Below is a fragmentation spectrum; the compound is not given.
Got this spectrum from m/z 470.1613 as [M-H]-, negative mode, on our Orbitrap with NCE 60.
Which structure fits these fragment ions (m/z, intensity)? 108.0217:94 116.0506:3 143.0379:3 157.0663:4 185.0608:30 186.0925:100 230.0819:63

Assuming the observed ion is [M-H]-, M is 470.1613 + 1.0073 = 471.1686 Da.
There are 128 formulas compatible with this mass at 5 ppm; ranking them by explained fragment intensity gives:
C20H27ClFN5O5 +0.2 ppm, 100%
C19H27FN5O6P +0.6 ppm, 100%
C21H31ClN3O5P -0.9 ppm, 100%
C22H31Cl2N3O4 -1.2 ppm, 100%
C28H25NO6 +0.8 ppm, 99%
Tied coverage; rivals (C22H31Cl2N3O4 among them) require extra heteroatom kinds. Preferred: C28H25NO6, +0.8 ppm, RDBE 17.
MS2 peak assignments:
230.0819 C13H12NO3-, loss of C15H12O3
186.0925 C12H12NO-, loss of C16H12O5
185.0608 C12H9O2-, loss of C16H15NO4
157.0663 C11H9O-, loss of C17H15NO5
143.0379 C9H5NO-, loss of C19H19O5
116.0506 C8H6N-, loss of C20H18O6
108.0217 C6H4O2-, loss of C22H20NO4
Matched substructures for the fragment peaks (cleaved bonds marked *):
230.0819 *n1cc(C(=O)C(C)C)c2cc(C(=O)O)ccc21
186.0925 *c1ccc2c(c1)c(C(=O)C(C)C)cn2*
185.0608 *Oc1ccc(Oc2ccccc2)cc1
108.0217 *Oc1ccc(O*)cc1
Into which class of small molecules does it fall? Diphenylethers
All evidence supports C28H25NO6 with the connectivity CC(C)C(=O)c1cn(CC(=O)COc2ccc(Oc3ccccc3)cc2)c2ccc(C(=O)O)cc12.
